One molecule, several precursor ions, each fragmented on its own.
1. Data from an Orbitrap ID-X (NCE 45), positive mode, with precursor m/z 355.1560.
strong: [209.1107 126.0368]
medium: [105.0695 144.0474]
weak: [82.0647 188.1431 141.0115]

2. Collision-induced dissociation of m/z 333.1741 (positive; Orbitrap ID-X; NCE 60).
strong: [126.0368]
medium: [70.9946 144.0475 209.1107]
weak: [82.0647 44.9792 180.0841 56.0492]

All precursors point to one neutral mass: 332.1668 from 355.1560 as [M+Na]+, 332.1668 from 333.1741 as [M+H]+.
1. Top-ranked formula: C17H24N4OS
2. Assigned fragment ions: from the [M+H]+ precursor, 209.1107 C11H17N2S+, 126.0368 C6H8NS+, 82.0647 C5H8N+
3. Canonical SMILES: CCc1nc(CN2CCCCC2c2nnc(C3CCC3)o2)cs1
